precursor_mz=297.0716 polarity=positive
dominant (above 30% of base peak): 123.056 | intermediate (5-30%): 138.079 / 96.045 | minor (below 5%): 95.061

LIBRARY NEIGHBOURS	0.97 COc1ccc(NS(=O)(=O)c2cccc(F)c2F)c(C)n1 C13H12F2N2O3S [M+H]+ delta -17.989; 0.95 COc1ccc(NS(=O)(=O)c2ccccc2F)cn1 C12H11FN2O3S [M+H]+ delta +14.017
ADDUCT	[M+H]+
FORMULA	C13H13FN2O3S
GROUPS	methoxy; sulfonamide; benzene ring; pyridine; aryl fluoride
SMILES	COc1ccc(NS(=O)(=O)c2ccc(F)cc2)c(C)n1
NAME	4-fluoro-N-(6-methoxy-2-methylpyridin-3-yl)benzene-1-sulfonamide
INSTRUMENT	Bruker timsTOF Pro 2
COLLISION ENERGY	40 eV
